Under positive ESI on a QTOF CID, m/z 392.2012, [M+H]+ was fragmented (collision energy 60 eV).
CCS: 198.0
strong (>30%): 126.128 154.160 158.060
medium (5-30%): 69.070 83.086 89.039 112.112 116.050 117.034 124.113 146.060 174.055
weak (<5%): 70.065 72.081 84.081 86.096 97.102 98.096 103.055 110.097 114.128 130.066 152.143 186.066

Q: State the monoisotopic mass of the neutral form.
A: 391.1930
Q: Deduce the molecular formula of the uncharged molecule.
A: C20H29N3O3S
Q: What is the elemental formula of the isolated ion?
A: C20H30N3O3S+
Q: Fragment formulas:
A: 158.060 C10H8NO+, 154.160 C10H20N+, 146.060 C9H8NO+, 126.128 C8H16N+, 83.086 C6H11+
Q: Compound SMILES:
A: Cc1nc(-c2ccc(S(=O)(=O)NC(C)CN3CC(C)CC(C)C3)cc2)co1
Q: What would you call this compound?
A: N-[1-(3,5-dimethylpiperidin-1-yl)propan-2-yl]-4-(2-methyl-1,3-oxazol-4-yl)benzene-1-sulfonamide
